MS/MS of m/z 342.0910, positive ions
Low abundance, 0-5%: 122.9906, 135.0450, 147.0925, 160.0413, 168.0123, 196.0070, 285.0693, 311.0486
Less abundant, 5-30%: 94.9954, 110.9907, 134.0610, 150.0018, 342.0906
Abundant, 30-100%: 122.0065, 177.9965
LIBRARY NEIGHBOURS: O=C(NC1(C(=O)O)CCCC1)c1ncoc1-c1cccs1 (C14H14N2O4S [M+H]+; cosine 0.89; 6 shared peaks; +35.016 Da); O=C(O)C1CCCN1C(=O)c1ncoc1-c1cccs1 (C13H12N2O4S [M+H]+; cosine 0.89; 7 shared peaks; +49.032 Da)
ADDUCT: [M+H]+
CANDIDATE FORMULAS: C17H12F5NO (-0.5 ppm), C17H15N3O3S (+0.9 ppm), C10H19ClF3NO6 (-4.6 ppm); 85 CHNOPSFCl formulas within 10 ppm
FORMULA: C17H15N3O3S
SMILES: CNC(=O)c1ccc(NC(=O)c2ncoc2-c2cccs2)c(C)c1
INSTRUMENT: Bruker timsTOF Pro 2
COLLISION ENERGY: stepped 20/40/60 eV
CCS: 185.4
